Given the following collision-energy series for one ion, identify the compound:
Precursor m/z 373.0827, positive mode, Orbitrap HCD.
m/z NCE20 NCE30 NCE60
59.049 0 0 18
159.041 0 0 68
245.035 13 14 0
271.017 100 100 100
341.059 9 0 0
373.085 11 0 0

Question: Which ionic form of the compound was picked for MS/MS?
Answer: [M+H]+
Question: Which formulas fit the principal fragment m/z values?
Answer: 59.049 C3H7O+
Question: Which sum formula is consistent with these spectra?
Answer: C16H15F3N2O3S
Question: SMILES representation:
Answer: s1c(NC(=O)C(CC)C(=O)OC)nc(-c2c(F)cc(F)cc2F)c1C
